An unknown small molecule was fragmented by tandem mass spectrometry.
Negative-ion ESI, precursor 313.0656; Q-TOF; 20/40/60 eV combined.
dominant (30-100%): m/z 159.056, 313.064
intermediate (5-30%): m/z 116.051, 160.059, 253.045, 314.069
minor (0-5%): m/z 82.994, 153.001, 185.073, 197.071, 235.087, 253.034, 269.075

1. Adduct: [M-H]-
2. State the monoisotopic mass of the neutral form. 314.0725
3. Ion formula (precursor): C16H13N2O3S-
4. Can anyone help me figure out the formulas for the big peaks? 253.045 C14H9N2OS-; 159.056 C9H7N2O-; 116.051 C8H6N-
5. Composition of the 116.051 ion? C8H6N-
6. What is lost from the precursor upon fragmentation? C2H4O2 (acetic acid) to 253.045
7. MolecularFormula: C16H14N2O3S
8. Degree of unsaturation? 11
9. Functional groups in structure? carboxylic acid; amide; benzene ring; indole; thiophene
10. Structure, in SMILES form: O=C(O)CC(NC(=O)c1ccc2cc[nH]c2c1)c1cccs1
